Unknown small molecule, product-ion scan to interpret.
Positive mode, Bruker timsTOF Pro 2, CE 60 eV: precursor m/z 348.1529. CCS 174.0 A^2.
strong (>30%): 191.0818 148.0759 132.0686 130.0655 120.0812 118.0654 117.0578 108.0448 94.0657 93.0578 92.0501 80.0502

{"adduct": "[M+H]+", "neutral_mass": "347.1445", "precursor_ion": "C18H20F2N3O2+", "fragments": "191.0818 C10H11N2O2+, 148.0759 C9H10NO+, 130.0655 C9H8N+, 120.0812 C8H10N+, 118.0654 C8H8N+, 108.0448 C6H6NO+, 94.0657 C6H8N+, 93.0578 C6H7N+", "formula": "C18H19F2N3O2", "rdbe": "10", "groups": "urea, benzene ring, pyridine, aryl fluoride", "smiles": "c1(CCNC(=O)NC2CCOC2c2cccnc2)cc(F)ccc1F"}
